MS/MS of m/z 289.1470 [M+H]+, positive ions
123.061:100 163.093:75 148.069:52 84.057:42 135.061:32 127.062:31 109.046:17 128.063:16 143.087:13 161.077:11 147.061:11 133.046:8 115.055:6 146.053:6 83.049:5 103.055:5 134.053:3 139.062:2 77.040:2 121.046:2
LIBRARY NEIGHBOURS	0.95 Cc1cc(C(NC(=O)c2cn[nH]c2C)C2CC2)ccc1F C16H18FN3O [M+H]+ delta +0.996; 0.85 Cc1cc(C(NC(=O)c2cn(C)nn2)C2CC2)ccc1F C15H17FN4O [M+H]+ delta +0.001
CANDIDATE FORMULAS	C15H17FN4O (+3.8 ppm), C11H22F2O6 (+4.4 ppm), C16H26Cl2 (-5.0 ppm), C18H16N4 (+7.7 ppm); 22 CHNOPSFCl formulas within 10 ppm
FORMULA	C15H17FN4O
PRECURSOR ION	C15H18FN4O+
GROUPS	amide, benzene ring, aryl fluoride
SMILES	Cc1cc(C(NC(=O)c2cnnn2C)C2CC2)ccc1F
NAME	N-[cyclopropyl(4-fluoro-3-methylphenyl)methyl]-1-methyl-1H-1,2,3-triazole-5-carboxamide
INSTRUMENT	Bruker timsTOF Pro 2
COLLISION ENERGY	40 eV
